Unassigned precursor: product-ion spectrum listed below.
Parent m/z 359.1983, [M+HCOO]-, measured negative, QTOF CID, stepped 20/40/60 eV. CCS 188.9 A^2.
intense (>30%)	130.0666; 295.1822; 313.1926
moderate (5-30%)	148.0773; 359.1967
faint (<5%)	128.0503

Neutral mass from [M+HCOO]-: 359.1983 - 44.9982 = 314.2001 Da.
Of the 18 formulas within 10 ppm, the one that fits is C19H26N2O2 (+2.1 ppm, RDBE 8).
My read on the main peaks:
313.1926 C19H25N2O2-, loss of formic acid from the adduct (CH2O2)
295.1822 C19H23N2O-, loss of CH4O3
148.0773 C9H10NO-, loss of C11H17NO3
130.0666 C9H8N-, loss of C11H19NO4
Portions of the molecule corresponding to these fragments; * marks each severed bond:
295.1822 *C1Cc2ccccc2C1NC(=O)NCCC1=CCCCCC1
148.0773 *NC1c2ccccc2CC1O
130.0666 *NC1c2ccccc2CC1*
Structure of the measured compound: 1-[2-(cyclohept-1-en-1-yl)ethyl]-3-[(1R,2S)-2-hydroxy-2,3-dihydro-1H-inden-1-yl]urea, C19H26N2O2, N(C(=O)NCCC1=CCCCCC1)C1c2ccccc2CC1O.
